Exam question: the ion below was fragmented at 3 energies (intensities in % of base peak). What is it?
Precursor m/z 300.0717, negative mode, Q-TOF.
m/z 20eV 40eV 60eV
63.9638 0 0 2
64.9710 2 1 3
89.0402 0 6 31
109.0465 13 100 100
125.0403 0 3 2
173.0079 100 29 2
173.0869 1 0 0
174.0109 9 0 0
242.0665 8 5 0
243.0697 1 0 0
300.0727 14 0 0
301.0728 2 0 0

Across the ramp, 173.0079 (C7H6FO2S-) is the base peak at the low end and 109.0465 (C7H6F-) at the high end.
Adduct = [M-H]-
Fragments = 173.0079 C7H6FO2S-, 109.0465 C7H6F-, 89.0402 C7H5-
Formula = C13H16FNO4S
Smiles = C(C1CC1)N(CC(=O)O)S(=O)(=O)c1cc(F)ccc1C
